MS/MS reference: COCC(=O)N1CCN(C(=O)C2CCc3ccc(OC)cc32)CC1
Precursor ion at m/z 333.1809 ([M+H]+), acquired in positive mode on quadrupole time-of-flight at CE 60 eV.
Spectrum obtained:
mz[77.0389] = 42, mz[79.0537] = 35, mz[91.0547] = 999, mz[103.0549] = 54, mz[104.0622] = 127, mz[107.0495] = 239, mz[115.0546] = 535, mz[116.0619] = 110, mz[117.0702] = 321, mz[119.0859] = 101,
mz[128.0626] = 50, mz[129.0699] = 43, mz[131.0493] = 187, mz[132.0571] = 294, mz[145.0663] = 46, mz[147.0809] = 670
